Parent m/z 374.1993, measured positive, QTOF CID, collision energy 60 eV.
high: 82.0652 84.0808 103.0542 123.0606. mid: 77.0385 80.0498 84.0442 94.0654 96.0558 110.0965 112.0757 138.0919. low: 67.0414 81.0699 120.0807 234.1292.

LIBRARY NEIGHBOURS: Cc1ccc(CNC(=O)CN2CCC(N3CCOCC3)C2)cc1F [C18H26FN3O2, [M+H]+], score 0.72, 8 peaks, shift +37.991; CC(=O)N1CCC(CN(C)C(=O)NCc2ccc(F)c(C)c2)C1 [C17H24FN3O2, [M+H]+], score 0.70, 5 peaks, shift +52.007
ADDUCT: [M+H]+
FORMULA: C19H24FN5O2
FRAGMENTS: 138.0919 C8H12NO+, 123.0606 C8H8F+, 112.0757 C6H10NO+, 110.0965 C7H12N+, 103.0542 C8H7+, 96.0558 C4H6N3+, 84.0808 C5H10N+, 82.0652 C5H8N+
DIAGNOSTIC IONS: 84.0808 = tetrahydropyridinium (piperidine type); 77.0385 = phenyl
RDBE: 10
SMILES: CC(C(=O)N1CCC(C(=O)NCCc2ccccc2F)CC1)n1cncn1
NAME: N-[2-(2-fluorophenyl)ethyl]-1-[2-(1H-1,2,4-triazol-1-yl)propanoyl]piperidine-4-carboxamide
